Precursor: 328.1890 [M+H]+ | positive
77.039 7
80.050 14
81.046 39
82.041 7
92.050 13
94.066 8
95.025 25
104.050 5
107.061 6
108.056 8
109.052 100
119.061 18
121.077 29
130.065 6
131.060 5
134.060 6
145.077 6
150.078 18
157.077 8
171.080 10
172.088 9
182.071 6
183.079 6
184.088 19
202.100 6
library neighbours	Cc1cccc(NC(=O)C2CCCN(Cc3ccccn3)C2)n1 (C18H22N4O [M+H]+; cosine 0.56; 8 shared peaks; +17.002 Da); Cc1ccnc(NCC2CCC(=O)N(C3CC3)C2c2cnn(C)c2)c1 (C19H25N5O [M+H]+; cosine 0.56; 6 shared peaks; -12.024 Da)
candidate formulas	C16H21N7O (+3.0 ppm), C15H31ClFNOS (+5.6 ppm), C15H25N3O5 (+7.0 ppm); 30 CHNOPSFCl formulas within 10 ppm
formula	C16H21N7O
fragments	150.078 C6H8N5+, 121.077 C7H9N2+, 119.061 C7H7N2+, 95.025 C4H3N2O+, 94.066 C6H8N+, 92.050 C6H6N+, 81.046 C4H5N2+, 80.050 C5H6N+
smiles	Cc1cc(NC2CCOC2c2ccnn2C(C)C)n2ncnc2n1
instrument	Bruker timsTOF Pro 2
collision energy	60 eV
ccs	175.7
